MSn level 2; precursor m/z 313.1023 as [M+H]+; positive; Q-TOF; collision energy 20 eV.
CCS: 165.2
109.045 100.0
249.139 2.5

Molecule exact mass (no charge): 312.0944
Formulas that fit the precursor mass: C14H17FN2O3S (+2.0 ppm), C11H15F3N2O5 (+5.5 ppm), C12H14F2N6S (-5.9 ppm); 56 CHNOPSFCl formulas within 10 ppm
Assigned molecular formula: C14H17FN2O3S
Which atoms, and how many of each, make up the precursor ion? C14H18FN2O3S+
Which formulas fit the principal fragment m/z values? 109.045 C7H6F+
Best-matching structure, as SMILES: CC(C)(C)c1nc(CS(=O)(=O)Cc2ccc(F)cc2)no1
